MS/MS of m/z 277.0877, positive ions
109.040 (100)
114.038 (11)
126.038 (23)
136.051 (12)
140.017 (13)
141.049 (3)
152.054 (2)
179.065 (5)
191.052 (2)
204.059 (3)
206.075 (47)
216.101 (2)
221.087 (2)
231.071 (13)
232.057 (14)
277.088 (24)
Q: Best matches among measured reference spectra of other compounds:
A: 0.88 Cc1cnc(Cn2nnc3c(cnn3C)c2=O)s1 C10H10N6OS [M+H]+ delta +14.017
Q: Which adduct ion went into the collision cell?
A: [M+H]+
Q: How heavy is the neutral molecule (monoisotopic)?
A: 276.0793
Q: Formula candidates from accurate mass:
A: C15H13FO4 (+2.3 ppm), C13H15F3OS (+3.1 ppm), C11H12N6OS (+4.0 ppm), C7H17FN2O6S (+4.7 ppm), C13H10F2N4O (-6.7 ppm); 38 CHNOPSFCl formulas within 10 ppm
Q: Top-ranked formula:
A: C11H12N6OS
Q: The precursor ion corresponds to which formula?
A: C11H13N6OS+
Q: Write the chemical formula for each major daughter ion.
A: 126.038 C6H8NS+; 114.038 C5H8NS+
Q: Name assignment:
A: 3-[(4,5-dimethyl-1,3-thiazol-2-yl)methyl]-7-methyl-3H,4H,7H-pyrazolo[3,4-d][1,2,3]triazin-4-one
Q: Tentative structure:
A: Cc1nc(Cn2nnc3c(cnn3C)c2=O)sc1C
Q: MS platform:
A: Bruker timsTOF Pro 2
Q: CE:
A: 20 eV
Q: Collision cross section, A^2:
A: 160.4
